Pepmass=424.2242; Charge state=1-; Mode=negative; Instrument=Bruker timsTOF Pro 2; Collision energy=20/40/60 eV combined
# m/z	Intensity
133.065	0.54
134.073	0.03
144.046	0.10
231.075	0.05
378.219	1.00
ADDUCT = [M+HCOO]-
CANDIDATE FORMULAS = C23H29N3O2 (+0.1 ppm), C20H33ClF3N (+1.7 ppm), C16H29N9S (-1.8 ppm), C17H34ClN3O4 (+5.8 ppm), C20H33N3O2S (-8.8 ppm); 33 CHNOPSFCl formulas within 10 ppm
FORMULA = C23H29N3O2
FRAGMENTS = 378.219 C23H28N3O2-, 144.046 C9H6NO-, 133.065 C9H9O-
SMILES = CC(CNC(=O)C1COc2ccccc2C1)N1CCN(c2ccccc2)CC1
